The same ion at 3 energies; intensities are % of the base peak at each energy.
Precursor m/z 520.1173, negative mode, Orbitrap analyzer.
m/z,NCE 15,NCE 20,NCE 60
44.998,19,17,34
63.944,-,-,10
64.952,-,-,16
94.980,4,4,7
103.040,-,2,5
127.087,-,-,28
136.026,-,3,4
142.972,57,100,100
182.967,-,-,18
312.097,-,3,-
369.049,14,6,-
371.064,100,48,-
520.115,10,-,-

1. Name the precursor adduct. [M+HCOO]-
2. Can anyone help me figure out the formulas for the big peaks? 369.049 C16H18ClN2O2S2-; 182.967 C8H4ClOS-; 142.972 C6H4ClS-; 127.087 C6H11N2O-; 64.952 HS2-
3. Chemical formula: C20H30ClN3O2S3
4. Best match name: 6H05
5. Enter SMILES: CN(C)CCSSCCNC(=O)C1CCN(C(=O)CSc2ccc(Cl)cc2)CC1
